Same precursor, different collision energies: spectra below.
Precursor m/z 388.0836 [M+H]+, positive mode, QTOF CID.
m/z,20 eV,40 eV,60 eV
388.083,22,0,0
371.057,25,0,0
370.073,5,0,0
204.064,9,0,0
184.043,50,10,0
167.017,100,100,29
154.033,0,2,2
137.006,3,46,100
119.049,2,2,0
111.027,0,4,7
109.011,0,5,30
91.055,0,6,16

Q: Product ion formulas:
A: 371.057 C17H14F3O4S+; 91.055 C7H7+
Q: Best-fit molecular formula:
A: C17H16F3NO4S
Q: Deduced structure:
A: O=C(NC(CO)c1ccccc1OC(F)(F)F)c1cc2c(s1)CCOC2
